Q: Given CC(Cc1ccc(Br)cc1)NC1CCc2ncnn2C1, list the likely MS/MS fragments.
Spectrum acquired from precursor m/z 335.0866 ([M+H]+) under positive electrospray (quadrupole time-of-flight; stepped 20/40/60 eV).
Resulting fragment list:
m/z, abundance, Ion
84.057, 2, C3H6N3+
89.040, 2, C7H5+
90.047, 3, C7H6+
96.057, 11, C4H6N3+
117.071, 10, C9H9+
118.079, 8, C9H10+
122.072, 11, C6H8N3+
168.966, 64, C7H6Br+
196.997, 14, C9H10Br+
252.039, 11, C12H15BrN+
335.087, 100, C15H20BrN4+
